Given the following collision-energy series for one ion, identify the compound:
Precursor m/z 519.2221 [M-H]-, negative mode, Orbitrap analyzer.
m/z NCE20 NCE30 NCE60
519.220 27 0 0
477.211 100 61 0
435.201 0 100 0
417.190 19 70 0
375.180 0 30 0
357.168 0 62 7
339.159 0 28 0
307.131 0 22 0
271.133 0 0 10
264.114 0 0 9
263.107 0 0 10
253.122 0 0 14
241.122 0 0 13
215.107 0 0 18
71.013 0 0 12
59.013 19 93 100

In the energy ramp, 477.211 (C25H33O9-) starts as the base peak and 59.013 (C2H3O2-) ends as it.
{"fragments": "477.211 C25H33O9-, 435.201 C23H31O8-, 417.190 C23H29O7-, 375.180 C21H27O6-, 357.168 C21H25O5-, 339.159 C21H23O4-, 307.131 C20H19O3-, 271.133 C17H19O3-", "formula": "C27H36O10", "class": "Steroids and steroid derivatives / Hydroxysteroids", "smiles": "COC(=O)C1(C)C(OC(C)=O)CC(OC(C)=O)C2(C)c3c(O)cc(C(C)C)cc3C(O)C(OC(C)=O)C12"}
